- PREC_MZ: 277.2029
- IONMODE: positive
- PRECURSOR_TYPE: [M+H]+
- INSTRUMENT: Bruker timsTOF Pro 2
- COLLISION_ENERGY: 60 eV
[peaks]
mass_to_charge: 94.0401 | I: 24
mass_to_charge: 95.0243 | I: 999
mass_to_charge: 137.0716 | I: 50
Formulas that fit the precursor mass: C15H24N4O (+2.2 ppm), C13H29N2O2P (-3.8 ppm), C15H32S2 (+3.9 ppm), C14H29ClN2O (-4.4 ppm), C14H28O5 (+7.1 ppm); 8 CHNOPSFCl formulas within 10 ppm
Suggest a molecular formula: C15H24N4O
Product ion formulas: 137.0716 C7H9N2O+, 95.0243 C4H3N2O+
What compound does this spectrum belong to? (1R)-3-methyl-9-[1-(propan-2-yl)-1H-pyrazole-3-carbonyl]-3,9-diazabicyclo[4.2.1]nonane
Structure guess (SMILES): C1CN(C)CC2CCC1N2C(=O)c1ccn(C(C)C)n1
